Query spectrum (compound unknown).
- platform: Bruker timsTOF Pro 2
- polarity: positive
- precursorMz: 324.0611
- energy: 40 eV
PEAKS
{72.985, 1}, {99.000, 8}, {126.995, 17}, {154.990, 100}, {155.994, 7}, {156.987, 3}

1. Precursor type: [M+H]+
2. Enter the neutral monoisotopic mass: 323.0536
3. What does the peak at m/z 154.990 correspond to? C7H4ClO2+
4. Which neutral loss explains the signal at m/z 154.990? C6H10F3NO
5. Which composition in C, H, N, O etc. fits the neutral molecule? C13H13ClF3NO3
6. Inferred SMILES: O=C(c1cc(O)ccc1Cl)N1CCCC(O)(C(F)(F)F)C1
